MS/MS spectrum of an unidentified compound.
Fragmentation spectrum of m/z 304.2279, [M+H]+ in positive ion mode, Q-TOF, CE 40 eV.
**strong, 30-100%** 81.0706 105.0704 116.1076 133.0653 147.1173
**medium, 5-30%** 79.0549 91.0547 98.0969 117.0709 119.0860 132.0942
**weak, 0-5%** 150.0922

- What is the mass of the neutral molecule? 303.2198
- What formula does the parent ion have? C19H30NO2+
- Which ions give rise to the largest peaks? 147.1173 C11H15+; 133.0653 C9H9O+; 132.0942 C10H12+; 116.1076 C6H14NO+; 105.0704 C8H9+; 98.0969 C6H12N+; 81.0706 C6H9+; 79.0549 C6H7+
- Formula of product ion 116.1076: C6H14NO+
- Going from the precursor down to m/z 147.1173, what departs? C8H15NO2
- Diagnostic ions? 91.0547 = benzyl/tropylium
- Formula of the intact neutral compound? C19H29NO2
- rdbe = 6
- List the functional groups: amide; alcohol; benzene ring
- Compound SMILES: CC(C)(C)c1ccc(CCC(=O)NC2CCCC2CO)cc1
